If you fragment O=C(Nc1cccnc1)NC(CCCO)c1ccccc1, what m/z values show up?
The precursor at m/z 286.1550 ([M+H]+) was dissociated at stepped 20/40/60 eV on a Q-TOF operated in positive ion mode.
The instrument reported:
strong (>30%): 95.0606 121.0399 131.0857
medium (5-30%): 78.0341 91.0544 149.0965
weak (<5%): 166.1232 286.1550
